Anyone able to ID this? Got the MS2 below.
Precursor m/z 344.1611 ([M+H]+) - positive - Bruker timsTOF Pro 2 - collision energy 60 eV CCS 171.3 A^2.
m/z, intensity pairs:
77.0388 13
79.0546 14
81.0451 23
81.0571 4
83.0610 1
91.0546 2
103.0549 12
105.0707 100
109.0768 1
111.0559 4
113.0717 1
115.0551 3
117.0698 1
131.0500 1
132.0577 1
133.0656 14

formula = C18H21N3O4
groups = amide; benzene ring
smiles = CCc1noc(COC2CN(C(=O)C3Cc4cccc(C)c4O3)C2)n1
